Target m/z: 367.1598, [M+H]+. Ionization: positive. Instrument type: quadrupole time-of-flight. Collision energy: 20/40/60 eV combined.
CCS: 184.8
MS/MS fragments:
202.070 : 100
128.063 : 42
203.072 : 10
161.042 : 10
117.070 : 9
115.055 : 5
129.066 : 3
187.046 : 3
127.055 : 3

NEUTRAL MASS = 366.1514
PRECURSOR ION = C20H23N4OS+
FRAGMENTS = 202.070 C12H12NS+, 187.046 C11H9NS+
FORMULA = C20H22N4OS
RDBE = 12
GROUPS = amide, benzene ring, thiazole, alkyne
SMILES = C#CCCC1(CCC(=O)NC(C)c2ccc(-c3csc(C)n3)cc2)N=N1
